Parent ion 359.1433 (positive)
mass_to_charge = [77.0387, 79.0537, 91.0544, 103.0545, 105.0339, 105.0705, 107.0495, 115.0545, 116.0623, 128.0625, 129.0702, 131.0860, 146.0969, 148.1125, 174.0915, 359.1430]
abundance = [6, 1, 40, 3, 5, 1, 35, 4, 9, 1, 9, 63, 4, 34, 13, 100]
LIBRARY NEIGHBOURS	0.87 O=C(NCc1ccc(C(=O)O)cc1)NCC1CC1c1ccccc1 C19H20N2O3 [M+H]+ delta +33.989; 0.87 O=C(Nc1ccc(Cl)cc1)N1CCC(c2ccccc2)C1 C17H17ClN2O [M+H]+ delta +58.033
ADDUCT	[M+H]+
CANDIDATE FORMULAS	C19H22N2O3S (+2.5 ppm), C11H26N4O5S2 (+4.4 ppm), C16H24Cl2N4O (+9.2 ppm), C9H17F3N8O4 (+9.9 ppm); 89 CHNOPSFCl formulas within 10 ppm
FORMULA	C19H22N2O3S
FRAGMENTS	174.0915 C11H12NO+; 148.1125 C10H14N+; 131.0860 C10H11+; 116.0623 C9H8+; 91.0544 C7H7+
RDBE	10
GROUPS	sulfone, urea, benzene ring, pyrrolidine
SMILES	CS(=O)(=O)c1ccc(CNC(=O)N2CCC(c3ccccc3)C2)cc1
INSTRUMENT	Bruker timsTOF Pro 2
COLLISION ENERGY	20/40/60 eV combined
CCS	194.8
